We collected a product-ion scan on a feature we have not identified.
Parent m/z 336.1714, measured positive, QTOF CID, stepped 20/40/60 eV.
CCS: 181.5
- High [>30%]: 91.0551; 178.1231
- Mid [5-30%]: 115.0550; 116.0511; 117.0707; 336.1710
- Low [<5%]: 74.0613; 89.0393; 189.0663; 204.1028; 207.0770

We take [M+H]+, so the intact neutral weighs 336.1714 - 1.0073 = 335.1641 Da.
37 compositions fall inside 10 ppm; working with C20H21N3O2 (+2.2 ppm; RDBE 12).
Main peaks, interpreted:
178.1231 C11H16NO+, loss of C9H6N2O
117.0707 C9H9+, loss of C11H13N3O2
116.0511 C8H6N+, loss of C12H16N2O2
115.0550 C9H7+, loss of C11H15N3O2
91.0551 C7H7+, loss of C13H15N3O2; benzyl/tropylium
The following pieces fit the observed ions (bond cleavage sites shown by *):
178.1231 *N1CCOC(Cc2ccccc2)C1
117.0707 *CC(*)Cc1ccccc1
116.0511 *Cc1cccc(C#N)c1
115.0550 *CC(*)Cc1ccccc1
The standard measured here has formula C20H21N3O2 and structure N#Cc1cccc(CNC(=O)N2CCOC(Cc3ccccc3)C2)c1.
